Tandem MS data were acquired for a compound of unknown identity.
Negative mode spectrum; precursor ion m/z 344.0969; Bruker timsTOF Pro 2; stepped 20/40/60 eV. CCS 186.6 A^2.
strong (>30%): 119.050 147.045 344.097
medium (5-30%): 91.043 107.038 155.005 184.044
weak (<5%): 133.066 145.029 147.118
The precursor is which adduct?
[M-H]-
What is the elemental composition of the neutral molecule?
C18H19NO4S
Proposed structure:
CCS(=O)(=O)c1ccc(NC(=O)C2COc3ccccc3C2)cc1
